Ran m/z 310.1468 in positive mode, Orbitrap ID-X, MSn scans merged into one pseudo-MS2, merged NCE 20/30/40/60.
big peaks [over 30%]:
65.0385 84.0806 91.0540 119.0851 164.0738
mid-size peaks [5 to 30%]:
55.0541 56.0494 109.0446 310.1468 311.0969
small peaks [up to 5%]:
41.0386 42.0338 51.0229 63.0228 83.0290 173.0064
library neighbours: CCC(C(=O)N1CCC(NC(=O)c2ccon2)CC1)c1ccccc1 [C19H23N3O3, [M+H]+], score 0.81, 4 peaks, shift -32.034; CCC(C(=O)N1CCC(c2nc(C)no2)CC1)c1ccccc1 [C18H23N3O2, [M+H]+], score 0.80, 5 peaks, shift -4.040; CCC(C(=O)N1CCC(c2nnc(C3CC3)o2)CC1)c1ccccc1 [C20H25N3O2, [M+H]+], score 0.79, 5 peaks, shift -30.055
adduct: [M+H]+
candidate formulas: C16H23NO3S (-1.1 ppm), C9H17F6N5 (+2.3 ppm), C9H23N7OS2 (-3.3 ppm), C9H20FN7O2S (+3.9 ppm); 13 CHNOPSFCl formulas within 5 ppm
formula: C16H23NO3S
precursor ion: C16H24NO3S+
fragments: 164.0738 C6H14NO2S+; 119.0851 C9H11+; 91.0540 C7H7+; 84.0806 C5H10N+; 65.0385 C5H5+
diagnostic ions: 91.0540 = benzyl/tropylium; 84.0806 = tetrahydropyridinium (piperidine type)
smiles: C1CC(S(C)(=O)=O)CCN1C(=O)C(CC)c1ccccc1
